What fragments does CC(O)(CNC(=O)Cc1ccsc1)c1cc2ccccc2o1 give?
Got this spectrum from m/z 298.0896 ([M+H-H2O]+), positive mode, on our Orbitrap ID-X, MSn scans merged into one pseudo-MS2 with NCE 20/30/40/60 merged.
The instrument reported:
42.034 16 C2H4N+
97.011 40 C5H5S+
105.070 18 C8H9+
128.062 10 C10H8+
133.065 16 C9H9O+
159.068 17 C10H9NO+
174.091 100 C11H12NO+
298.090 13 C17H16NO2S+
